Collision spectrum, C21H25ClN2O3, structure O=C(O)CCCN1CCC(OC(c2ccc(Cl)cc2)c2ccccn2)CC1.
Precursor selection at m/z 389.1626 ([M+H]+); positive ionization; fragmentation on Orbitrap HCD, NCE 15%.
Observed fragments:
167.073: 3% [C12H9N+]; 170.117: 26% [C9H16NO2+]; 186.112: 5% [C9H16NO3+]; 202.042: 100% [C12H9ClN+]; 389.162: 85% [C21H26ClN2O3+]
